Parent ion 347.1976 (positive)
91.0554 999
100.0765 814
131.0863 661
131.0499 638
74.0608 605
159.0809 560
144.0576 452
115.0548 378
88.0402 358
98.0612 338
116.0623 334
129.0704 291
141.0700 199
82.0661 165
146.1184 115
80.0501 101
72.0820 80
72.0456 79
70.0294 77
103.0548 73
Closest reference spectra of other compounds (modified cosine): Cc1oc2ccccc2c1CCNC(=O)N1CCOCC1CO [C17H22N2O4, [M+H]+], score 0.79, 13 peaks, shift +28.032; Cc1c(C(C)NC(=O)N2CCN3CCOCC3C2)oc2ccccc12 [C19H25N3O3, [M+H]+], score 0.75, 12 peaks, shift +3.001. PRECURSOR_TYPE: [M+H]+. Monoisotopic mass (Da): 346.1893. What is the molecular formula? C19H26N2O4. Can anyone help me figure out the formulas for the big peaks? 131.0863 C10H11+, 100.0765 C5H10NO+, 91.0554 C7H7+. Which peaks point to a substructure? 100.0765 = methylene-morpholinium. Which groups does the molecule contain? urea, benzene ring, morpholine, furan. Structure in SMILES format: CCOCC1CN(C(=O)NCCc2c(C)oc3ccccc23)CCO1. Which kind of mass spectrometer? Bruker timsTOF Pro 2. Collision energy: 60 eV. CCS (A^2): 176.0.
